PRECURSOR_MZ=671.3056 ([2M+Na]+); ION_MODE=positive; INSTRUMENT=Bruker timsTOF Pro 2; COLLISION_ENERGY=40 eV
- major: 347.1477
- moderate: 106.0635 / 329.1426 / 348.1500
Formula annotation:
C18H20N4O2
Structure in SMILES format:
Cc1cccnc1NC(=O)C1CCCCN1C(=O)c1cccnc1
Can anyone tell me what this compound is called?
N-(3-methylpyridin-2-yl)-1-(pyridine-3-carbonyl)piperidine-2-carboxamide
